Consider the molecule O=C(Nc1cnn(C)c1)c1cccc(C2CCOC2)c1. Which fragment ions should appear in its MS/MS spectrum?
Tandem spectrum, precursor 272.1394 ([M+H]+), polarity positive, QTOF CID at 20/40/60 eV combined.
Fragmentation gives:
INTENSE, above 30% of base peak: m/z 272.140,175.077,91.055
MODERATE, 5-30%: m/z 242.130,119.050,157.066,128.063
